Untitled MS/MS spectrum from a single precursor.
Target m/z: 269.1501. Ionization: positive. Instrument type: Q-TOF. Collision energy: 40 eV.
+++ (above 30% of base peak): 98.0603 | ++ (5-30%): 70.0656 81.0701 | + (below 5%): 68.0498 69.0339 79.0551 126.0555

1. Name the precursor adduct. [M+H]+
2. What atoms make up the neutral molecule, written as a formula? C13H20N2O4
3. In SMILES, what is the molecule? O=C(CN1CCCC1=O)NC1CCC(C(=O)O)CC1
